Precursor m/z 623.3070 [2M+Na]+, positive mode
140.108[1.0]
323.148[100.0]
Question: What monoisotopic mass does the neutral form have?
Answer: 300.1586
Question: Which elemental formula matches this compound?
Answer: C16H20N4O2
Question: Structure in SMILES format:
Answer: O=C(NCCN1CCCCCC1=O)c1cn2ccccc2n1
Question: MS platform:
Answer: Bruker timsTOF Pro 2
Question: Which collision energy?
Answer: stepped 20/40/60 eV
Question: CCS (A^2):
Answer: 252.4
